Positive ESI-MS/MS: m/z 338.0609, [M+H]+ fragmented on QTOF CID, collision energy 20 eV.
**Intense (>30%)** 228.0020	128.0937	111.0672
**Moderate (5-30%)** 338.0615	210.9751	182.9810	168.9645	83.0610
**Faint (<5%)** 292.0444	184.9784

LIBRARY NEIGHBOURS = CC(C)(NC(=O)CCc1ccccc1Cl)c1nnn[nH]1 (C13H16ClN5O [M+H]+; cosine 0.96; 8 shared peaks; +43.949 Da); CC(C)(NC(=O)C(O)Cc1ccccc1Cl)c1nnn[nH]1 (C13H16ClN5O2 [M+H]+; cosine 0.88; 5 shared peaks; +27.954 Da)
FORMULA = C13H16BrN5O
FRAGMENTS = 228.0020 C9H11BrNO+, 128.0937 C4H10N5+, 111.0672 C4H7N4+
SMILES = CC(C)(NC(=O)CCc1ccc(Br)cc1)c1nnn[nH]1
NAME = 3-(4-bromophenyl)-N-[2-(1H-1,2,3,4-tetrazol-5-yl)propan-2-yl]propanamide
